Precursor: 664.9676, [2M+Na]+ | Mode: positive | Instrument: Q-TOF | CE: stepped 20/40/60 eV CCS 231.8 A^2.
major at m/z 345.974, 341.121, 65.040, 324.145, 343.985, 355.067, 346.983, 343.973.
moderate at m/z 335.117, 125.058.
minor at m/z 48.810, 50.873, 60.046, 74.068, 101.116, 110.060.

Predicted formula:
C11H12ClNO4S2
Compound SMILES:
COCC(NS(=O)(=O)c1ccc(Cl)s1)c1ccco1
